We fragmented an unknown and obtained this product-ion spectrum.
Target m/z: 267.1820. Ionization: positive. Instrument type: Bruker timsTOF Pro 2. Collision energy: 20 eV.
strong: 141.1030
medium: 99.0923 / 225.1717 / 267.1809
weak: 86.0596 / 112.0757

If [M+H]+ is correct, the neutral compound is 267.1820 - 1.0073 = 266.1747 Da.
Formula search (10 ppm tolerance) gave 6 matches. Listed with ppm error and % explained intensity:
C13H22N4O2 +1.7 ppm, 100%
C10H23FN4O3 -2.6 ppm, 13%
C11H27N2O3P -4.5 ppm, 13%
C8H23ClN8 +4.9 ppm, 7%
C12H26O6 +6.7 ppm, 0%
With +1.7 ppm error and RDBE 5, C13H22N4O2 fits the fragments better than the alternatives.
Assigned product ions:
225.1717 C11H21N4O+, loss of ketene (C2H2O)
141.1030 C7H13N2O+, loss of C6H10N2O
99.0923 C5H11N2+, loss of C8H12N2O2
Observed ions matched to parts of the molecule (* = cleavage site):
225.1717 *N1CCN(Cc2nnc(C(C)(C)C)o2)CC1
141.1030 *CN1CCN(C(C)=O)CC1
99.0923 *CN1CCN(*)CC1
Structure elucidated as CC(C)(C)c1nnc(CN2CCN(C(C)=O)CC2)o1; its formula is C13H22N4O2.
